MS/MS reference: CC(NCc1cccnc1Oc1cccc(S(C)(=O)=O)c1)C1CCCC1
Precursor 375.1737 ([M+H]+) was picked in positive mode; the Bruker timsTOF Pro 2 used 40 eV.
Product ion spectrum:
# over 30%
182.061 [C12H8NO+], 183.069 [C12H9NO+]
# up to 5%
97.102 [C7H13+]
